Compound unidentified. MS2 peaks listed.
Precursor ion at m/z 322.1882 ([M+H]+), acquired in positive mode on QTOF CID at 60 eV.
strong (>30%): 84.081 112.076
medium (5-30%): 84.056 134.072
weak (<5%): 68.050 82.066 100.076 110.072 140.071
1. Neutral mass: 321.1801
2. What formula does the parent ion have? C15H24N5O3+
3. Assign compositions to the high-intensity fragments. 134.072 C7H8N3+, 112.076 C6H10NO+, 84.081 C5H10N+, 84.056 C3H6N3+
4. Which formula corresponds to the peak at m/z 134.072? C7H8N3+
5. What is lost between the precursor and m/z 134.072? C8H16N2O3
6. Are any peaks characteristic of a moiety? 84.081 = tetrahydropyridinium (piperidine type)
7. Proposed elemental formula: C15H23N5O3
8. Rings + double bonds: 7
9. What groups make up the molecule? amide; lactam; methoxy; pyrrolidine
10. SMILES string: COC1CC(c2nc(C)n[nH]2)N(C(=O)CN2CCCCC2=O)C1
